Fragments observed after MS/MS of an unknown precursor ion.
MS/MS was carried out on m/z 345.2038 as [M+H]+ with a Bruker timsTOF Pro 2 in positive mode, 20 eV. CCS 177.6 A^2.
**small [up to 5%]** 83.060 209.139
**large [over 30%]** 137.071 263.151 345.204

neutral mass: 344.1961
formula: C17H24N6O2
groups: amide, pyrrolidine, pyrazole, pyrimidine
smiles: Cc1cnn(CCC(=O)N2CCC(c3cc(O)nc(N(C)C)n3)C2)c1
